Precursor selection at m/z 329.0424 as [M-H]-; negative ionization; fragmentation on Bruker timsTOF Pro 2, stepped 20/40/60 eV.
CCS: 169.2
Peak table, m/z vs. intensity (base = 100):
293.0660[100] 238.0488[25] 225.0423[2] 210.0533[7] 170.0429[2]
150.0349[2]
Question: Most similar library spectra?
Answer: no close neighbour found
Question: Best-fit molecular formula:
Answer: C13H10ClF3N4O
Question: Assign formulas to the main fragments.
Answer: 293.0660 C13H8F3N4O-; 210.0533 C11H7F3N-
Question: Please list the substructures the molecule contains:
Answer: amide; benzene ring; trifluoromethyl; aryl chloride
Question: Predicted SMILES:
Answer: c1cc(Cl)c(C2(C(=O)Nc3nnc[nH]3)CC2)cc1C(F)(F)F
